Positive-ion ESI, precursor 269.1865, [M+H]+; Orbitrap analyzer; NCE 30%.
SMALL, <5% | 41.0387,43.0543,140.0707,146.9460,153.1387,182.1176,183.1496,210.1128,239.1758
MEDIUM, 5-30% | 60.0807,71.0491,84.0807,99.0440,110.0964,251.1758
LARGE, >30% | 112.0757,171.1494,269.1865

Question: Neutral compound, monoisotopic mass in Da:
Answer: 268.1787
Question: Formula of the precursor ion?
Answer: C14H25N2O3+
Question: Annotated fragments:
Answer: 251.1758 C14H23N2O2+; 171.1494 C9H19N2O+; 112.0757 C6H10NO+; 99.0440 C5H7O2+; 71.0491 C4H7O+
Question: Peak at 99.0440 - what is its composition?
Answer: C5H7O2+
Question: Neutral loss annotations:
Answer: H2O (water) to 251.1758
Question: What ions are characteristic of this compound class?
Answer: 84.0807 = tetrahydropyridinium (piperidine type)
Question: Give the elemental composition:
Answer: C14H24N2O3
Question: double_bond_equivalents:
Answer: 4
Question: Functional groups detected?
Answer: amide; piperidine
Question: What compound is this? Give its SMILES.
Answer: CCCNC(=O)C1CCN(C(=O)C2CCOC2)CC1
